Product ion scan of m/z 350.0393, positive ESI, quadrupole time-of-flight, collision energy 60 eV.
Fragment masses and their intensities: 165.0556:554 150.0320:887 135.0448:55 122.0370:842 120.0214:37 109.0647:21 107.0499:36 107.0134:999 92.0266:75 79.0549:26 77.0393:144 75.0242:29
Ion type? [M+H]+
Formula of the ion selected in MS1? C16H17BrNO3+
Which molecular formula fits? C16H16BrNO3
Putative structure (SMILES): COc1cccc(OC)c1C(=O)Nc1ccc(Br)cc1C
